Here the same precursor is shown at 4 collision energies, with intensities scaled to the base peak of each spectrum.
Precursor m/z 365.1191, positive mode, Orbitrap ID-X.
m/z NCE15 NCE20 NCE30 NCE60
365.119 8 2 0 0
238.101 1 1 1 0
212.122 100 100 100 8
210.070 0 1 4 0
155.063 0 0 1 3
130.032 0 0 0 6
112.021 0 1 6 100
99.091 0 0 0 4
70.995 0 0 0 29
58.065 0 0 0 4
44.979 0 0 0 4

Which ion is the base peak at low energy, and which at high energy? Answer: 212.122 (C10H18N3S+) and 112.021 (C5H6NS+), respectively.
{"adduct": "[M+H]+", "formula": "C17H21ClN4OS", "smiles": "Cc1nc(CN2CCCN(C(=O)Nc3cccc(Cl)c3)CC2)cs1"}
